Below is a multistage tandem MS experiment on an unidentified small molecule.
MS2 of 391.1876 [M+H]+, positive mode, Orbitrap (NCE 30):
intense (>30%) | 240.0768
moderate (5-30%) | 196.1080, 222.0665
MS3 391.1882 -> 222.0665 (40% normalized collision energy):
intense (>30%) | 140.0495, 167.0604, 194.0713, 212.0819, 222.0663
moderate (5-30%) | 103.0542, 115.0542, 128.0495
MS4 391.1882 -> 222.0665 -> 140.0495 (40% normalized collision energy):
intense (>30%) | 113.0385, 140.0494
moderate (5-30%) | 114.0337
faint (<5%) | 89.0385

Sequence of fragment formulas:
C21H23N6O2+ -(C8H15N3O)-> C13H8N3O+
1. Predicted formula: C21H22N6O2
2. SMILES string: O=C(c1cnn2c(-c3ccccc3)ccnc12)N1CCC(N2CCNC2=O)CC1
